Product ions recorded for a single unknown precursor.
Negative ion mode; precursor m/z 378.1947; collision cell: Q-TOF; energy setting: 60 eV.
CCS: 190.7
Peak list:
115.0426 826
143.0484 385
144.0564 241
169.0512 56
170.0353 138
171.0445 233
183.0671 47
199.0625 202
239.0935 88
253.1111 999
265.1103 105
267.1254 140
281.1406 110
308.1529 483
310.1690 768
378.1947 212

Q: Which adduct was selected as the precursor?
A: [M-H]-
Q: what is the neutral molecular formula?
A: C21H25N5O2
Q: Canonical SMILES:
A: O=C(c1c[nH]nc1-c1ccncc1)N1CCC2(CCCN(C(=O)C3CC3)C2)C1
